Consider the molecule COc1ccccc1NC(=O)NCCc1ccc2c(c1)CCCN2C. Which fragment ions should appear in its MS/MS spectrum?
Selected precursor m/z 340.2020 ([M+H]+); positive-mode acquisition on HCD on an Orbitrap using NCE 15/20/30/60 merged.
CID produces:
mass  norm. int.  Ion
98.0959  3
109.0519  7  C6H7NO+
124.0753  12  C7H10NO+
146.0961  65  C10H12N+
159.1040  6  C11H13N+
161.1071  9  C10H13N2+
174.1274  100  C12H16N+
175.1230  3  C11H15N2+
189.1021  5  C11H13N2O+
217.1334  58  C13H17N2O+
231.1493  5
340.2018  25  C20H26N3O2+
